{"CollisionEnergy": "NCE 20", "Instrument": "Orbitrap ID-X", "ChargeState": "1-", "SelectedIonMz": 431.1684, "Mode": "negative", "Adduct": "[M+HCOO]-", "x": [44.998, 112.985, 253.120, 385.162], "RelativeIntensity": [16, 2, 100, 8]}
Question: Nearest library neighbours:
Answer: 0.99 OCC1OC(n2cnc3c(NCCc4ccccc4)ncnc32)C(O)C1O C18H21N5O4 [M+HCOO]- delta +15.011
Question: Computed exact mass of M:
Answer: 386.1703
Question: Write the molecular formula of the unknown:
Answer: C18H22N6O4
Question: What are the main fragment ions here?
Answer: 385.162 C18H21N6O4-
Question: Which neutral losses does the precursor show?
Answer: CH2O2 (formic acid from the adduct) to 385.162
Question: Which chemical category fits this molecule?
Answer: Nucleosides, nucleotides, and analogues > Purine nucleosides
Question: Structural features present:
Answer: alcohol; aniline nitrogen; benzene ring; imidazole; pyrimidine
Question: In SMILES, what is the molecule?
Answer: C1(n2cnc3c(NCCc4ccc(N)cc4)ncnc32)OC(CO)C(O)C1O
Question: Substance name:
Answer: APNEA
